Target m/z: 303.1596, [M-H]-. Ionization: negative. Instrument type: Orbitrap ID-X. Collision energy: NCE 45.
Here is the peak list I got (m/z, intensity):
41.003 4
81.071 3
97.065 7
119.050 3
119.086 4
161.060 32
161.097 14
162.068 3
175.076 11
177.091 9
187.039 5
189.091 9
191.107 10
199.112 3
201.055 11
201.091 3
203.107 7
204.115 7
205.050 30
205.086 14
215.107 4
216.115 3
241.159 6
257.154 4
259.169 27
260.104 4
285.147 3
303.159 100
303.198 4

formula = C18H24O4
class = Benzenoids > Benzene and substituted derivatives > Benzoic acids and derivatives
smiles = CC=CCCC1Cc2cc(O)c(CCCC)c(O)c2C(=O)O1
name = (R)-7-butyl-6,8-dihydroxy-3-[(3E)-pent-3-en-1-yl]-3,4-dihydroisochromen-1-one
